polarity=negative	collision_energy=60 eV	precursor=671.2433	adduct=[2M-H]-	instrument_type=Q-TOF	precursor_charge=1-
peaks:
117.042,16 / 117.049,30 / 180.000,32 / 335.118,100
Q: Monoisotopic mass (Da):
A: 336.1256
Q: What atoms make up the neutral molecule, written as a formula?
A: C15H20N4O3S
Q: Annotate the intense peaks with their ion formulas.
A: 335.118 C15H19N4O3S-
Q: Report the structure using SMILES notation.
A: CC(C)CC1C(=O)NCCN1S(=O)(=O)c1c[nH]c2ncccc12
Q: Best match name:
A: 3-(2-methylpropyl)-4-{1H-pyrrolo[2,3-b]pyridine-3-sulfonyl}piperazin-2-one
